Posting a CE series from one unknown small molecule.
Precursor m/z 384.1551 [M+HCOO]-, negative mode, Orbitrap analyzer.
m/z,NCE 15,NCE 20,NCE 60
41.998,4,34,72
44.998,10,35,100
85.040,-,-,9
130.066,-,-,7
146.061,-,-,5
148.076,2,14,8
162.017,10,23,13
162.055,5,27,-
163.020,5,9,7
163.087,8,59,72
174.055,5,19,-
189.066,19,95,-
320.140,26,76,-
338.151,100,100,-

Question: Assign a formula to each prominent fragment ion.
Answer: 338.151 C19H20N3O3-, 320.140 C19H18N3O2-, 189.066 C10H9N2O2-, 174.055 C10H8NO2-, 163.087 C9H11N2O-, 162.055 C9H8NO2-, 148.076 C9H10NO-, 41.998 CNO-
Question: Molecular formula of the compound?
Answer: C19H21N3O3
Question: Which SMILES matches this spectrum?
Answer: O=C(NCCNC(=O)c1ccccc1)NC1c2ccccc2CC1O
